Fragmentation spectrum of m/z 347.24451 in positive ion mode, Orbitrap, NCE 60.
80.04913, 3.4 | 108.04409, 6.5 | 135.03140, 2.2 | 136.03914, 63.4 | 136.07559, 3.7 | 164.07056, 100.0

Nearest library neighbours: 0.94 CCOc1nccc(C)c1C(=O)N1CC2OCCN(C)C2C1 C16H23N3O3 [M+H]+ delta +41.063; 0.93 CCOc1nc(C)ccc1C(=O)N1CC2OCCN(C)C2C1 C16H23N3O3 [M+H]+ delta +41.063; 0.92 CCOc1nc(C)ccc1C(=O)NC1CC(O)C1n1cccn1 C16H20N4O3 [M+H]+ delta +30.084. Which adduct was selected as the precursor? [M+H]+. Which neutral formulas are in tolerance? C19H30N4O2 (+1.0 ppm), C14H31ClN8 (+3.5 ppm), C17H35N2O3P (-3.7 ppm), C14H30F4N4O (+4.8 ppm), C18H34O6 (+4.9 ppm); 10 CHNOPSFCl formulas within 5 ppm. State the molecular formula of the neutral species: C19H30N4O2. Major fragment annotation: 164.07056 C9H10NO2+; 136.07559 C8H10NO+; 136.03914 C7H6NO2+; 108.04409 C6H6NO+; 80.04913 C5H6N+. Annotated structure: CCOc1cc(C(=O)N2CCC(N3CCN(C)CC3)CC2)ccc1N.
